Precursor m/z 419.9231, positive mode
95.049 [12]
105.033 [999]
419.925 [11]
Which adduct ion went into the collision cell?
[M+H]+
Top-ranked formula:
C17H11Br2NO2
Identify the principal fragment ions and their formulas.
105.033 C7H5O+
Output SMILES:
Cc1ccc2c(Br)cc(Br)c(OC(=O)c3ccccc3)c2n1
Putative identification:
Broxaldine
Instrument:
Orbitrap ID-X
CE:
NCE 15%
